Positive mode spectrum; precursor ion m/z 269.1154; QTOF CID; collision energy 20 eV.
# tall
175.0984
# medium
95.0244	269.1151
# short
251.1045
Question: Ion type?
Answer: [M+H]+
Question: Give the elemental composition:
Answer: C13H12N6O
Question: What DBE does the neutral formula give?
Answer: 11
Question: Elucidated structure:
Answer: Cn1cnc(-c2cccc(NC(=O)c3cc[nH]n3)c2)n1
